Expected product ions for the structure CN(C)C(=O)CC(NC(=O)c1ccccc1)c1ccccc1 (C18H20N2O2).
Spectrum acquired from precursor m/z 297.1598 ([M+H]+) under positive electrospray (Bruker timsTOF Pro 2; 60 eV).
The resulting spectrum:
72.0457 202 C3H6NO+
77.0399 999 C6H5+
79.0553 26 C6H7+
103.0553 809 C8H7+
105.0348 894 C7H5O+
131.0498 166 C9H7O+
134.0967 33 C9H12N+
Ion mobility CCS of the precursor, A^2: 173.7
